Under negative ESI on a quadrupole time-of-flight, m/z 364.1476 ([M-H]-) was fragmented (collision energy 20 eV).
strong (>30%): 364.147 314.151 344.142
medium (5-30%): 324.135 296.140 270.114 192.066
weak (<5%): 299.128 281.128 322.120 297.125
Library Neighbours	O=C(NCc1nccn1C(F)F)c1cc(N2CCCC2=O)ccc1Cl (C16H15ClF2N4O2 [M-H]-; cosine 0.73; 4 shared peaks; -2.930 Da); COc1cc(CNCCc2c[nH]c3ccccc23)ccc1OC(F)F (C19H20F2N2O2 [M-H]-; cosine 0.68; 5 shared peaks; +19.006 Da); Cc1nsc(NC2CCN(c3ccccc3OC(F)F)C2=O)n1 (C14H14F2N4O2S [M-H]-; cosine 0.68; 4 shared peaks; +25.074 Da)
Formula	C18H21F2N3O3
Groups	amide; methoxy; benzene ring; pyrazole
Smiles	COc1ccc(CCNC(=O)C2CCCc3[nH]ncc32)cc1OC(F)F
Name	N-{2-[3-(difluoromethoxy)-4-methoxyphenyl]ethyl}-4,5,6,7-tetrahydro-1H-indazole-4-carboxamide
